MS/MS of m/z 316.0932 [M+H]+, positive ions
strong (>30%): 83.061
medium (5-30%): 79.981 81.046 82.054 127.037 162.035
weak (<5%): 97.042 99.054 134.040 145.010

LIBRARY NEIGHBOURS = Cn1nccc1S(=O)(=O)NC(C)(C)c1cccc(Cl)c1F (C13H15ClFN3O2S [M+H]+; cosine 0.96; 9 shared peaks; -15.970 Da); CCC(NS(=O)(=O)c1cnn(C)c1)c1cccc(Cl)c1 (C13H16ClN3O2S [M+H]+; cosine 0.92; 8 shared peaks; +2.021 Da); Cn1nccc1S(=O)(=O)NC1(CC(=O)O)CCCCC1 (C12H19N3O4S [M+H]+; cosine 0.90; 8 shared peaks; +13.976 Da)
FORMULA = C13H15F2N3O2S
PRECURSOR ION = C13H16F2N3O2S+
FRAGMENTS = 83.061 C4H7N2+, 82.054 C4H6N2+, 79.981 H2NO2S+
SMILES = Cn1nccc1S(=O)(=O)NC(C)(C)c1ccc(F)c(F)c1
INSTRUMENT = Bruker timsTOF Pro 2
COLLISION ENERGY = 60 eV
CCS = 162.1
